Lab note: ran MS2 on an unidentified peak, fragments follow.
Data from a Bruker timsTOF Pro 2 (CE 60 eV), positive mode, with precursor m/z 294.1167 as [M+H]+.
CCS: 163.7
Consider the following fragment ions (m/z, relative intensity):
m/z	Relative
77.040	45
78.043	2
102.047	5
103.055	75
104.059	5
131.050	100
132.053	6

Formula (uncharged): C15H19NO3S
What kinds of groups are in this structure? tertiary amine; benzene ring; furan
What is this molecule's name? 4-[(1-benzofuran-3-yl)methyl]-7-methyl-1lambda6,4-thiazepane-1,1-dione
SMILES: CC1CCN(Cc2coc3ccccc23)CCS1(=O)=O
